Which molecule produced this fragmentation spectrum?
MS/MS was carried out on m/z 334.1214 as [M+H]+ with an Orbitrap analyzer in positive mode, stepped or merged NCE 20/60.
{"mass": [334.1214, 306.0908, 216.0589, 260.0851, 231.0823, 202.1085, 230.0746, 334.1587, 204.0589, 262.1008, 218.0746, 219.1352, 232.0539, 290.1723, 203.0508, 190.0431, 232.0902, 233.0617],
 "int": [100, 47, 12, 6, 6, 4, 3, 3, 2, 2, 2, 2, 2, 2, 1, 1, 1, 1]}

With [M+H]+ as the ion type, we get M = 334.1214 - 1.0073 = 333.1141.
Searched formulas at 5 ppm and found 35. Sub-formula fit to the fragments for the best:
C14H21FNO5P 0.0 ppm, 91%
C15H21ClFNO4 -0.6 ppm, 91%
C16H19N3O3S -1.8 ppm, 94%
C10H18F3N3O6 -1.9 ppm, 89%
Assigned: C16H19N3O3S; ppm error -1.8; rings + double bonds 9.
Subformula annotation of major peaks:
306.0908 C14H16N3O3S+, loss of ethylene (C2H4)
260.0851 C13H14N3OS+, loss of C3H6O2
230.0746 C12H12N3S+, loss of C4H8O3
216.0589 C11H10N3S+, loss of C5H10O3
Give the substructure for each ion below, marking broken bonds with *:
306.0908 *OC(=O)C1CCc2sc3ncnc(N4CCOCC4)c3c21
260.0851 *C1CCc2sc3ncnc(N4CCOCC4)c3c21
The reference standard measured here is ethyl 4-(4-morpholinyl)-6,7-dihydro-5H-cyclopenta[4,5]thieno[2,3-d]pyrimidine-5-carboxylate, C16H19N3O3S, c12c(N3CCOCC3)ncnc1sc1c2C(C(=O)OCC)CC1.
